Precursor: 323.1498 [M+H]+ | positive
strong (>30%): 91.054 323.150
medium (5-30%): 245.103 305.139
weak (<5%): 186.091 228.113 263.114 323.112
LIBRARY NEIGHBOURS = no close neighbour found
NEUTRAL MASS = 322.1430
FORMULA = C18H18N4O2
SMILES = n12ccn(CC3CC(=O)N(Cc4ccccc4)C3)c(=O)c1ccn2
INSTRUMENT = Orbitrap ID-X
COLLISION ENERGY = 20% (normalized)
